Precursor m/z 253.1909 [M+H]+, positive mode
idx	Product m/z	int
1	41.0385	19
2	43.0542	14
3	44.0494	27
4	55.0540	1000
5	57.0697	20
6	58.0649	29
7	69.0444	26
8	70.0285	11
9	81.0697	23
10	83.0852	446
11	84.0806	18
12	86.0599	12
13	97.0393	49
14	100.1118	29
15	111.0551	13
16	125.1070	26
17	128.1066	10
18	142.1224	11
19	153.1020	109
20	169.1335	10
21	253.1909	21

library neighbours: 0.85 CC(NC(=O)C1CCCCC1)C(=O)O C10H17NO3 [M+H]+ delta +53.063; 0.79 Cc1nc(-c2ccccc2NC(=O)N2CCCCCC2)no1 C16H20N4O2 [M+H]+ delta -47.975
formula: C14H24N2O2
precursor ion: C14H25N2O2+
smiles: CC(C)CC1COC(C2=NC(CC(C)C)CO2)=N1
instrument: Orbitrap ID-X
collision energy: NCE 45%
